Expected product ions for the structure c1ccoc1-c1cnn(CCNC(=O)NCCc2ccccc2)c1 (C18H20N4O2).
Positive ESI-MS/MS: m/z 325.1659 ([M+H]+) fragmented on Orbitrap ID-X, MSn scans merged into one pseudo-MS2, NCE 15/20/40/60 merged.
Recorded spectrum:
over 30% | 44.0495 [C2H6N+] 77.0385 [C6H5+] 103.0541 [C8H7+] 105.0698 [C8H9+] 178.0974 [C9H12N3O+] 204.0768 [C10H10N3O2+]
5 to 30% | 42.0339 [C2H4N+] 51.0229 [C4H3+] 70.0286 [C3H4NO+] 79.0541 [C6H7+] 80.0494 [C5H6N+] 95.0490 106.0650 132.0682 [C8H8N2+] 133.0760 [C8H9N2+] 135.0552 [C7H7N2O+]
